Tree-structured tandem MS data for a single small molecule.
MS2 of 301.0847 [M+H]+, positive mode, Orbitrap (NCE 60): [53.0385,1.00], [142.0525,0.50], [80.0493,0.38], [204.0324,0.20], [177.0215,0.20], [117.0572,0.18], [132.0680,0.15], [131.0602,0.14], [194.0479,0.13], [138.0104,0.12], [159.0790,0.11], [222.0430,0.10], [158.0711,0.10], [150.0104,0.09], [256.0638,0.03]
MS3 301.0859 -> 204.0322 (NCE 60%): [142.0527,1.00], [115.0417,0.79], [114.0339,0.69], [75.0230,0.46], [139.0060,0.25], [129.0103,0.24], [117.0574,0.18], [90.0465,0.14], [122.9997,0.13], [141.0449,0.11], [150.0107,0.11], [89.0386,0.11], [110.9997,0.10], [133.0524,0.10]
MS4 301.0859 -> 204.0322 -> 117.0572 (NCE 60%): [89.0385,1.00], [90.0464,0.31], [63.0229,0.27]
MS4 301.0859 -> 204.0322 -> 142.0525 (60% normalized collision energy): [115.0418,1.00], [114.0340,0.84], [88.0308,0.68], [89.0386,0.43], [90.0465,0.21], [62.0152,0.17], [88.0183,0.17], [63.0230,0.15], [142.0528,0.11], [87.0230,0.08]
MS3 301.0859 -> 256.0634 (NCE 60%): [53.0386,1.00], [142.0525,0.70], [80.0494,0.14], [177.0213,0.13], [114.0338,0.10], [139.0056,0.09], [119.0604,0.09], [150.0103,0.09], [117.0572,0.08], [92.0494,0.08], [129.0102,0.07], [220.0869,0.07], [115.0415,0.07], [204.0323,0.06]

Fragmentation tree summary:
C15H14ClN4O+ -(C5H7NO)-> C10H7ClN3+ -(CHClN)-> C9H6N2+
C15H14ClN4O+ -(CH3NO)-> C14H11ClN3+
What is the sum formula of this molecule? C15H13ClN4O
Top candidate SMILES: N#CC1(CC(=O)Nc2ccn(-c3ccccc3Cl)n2)CC1
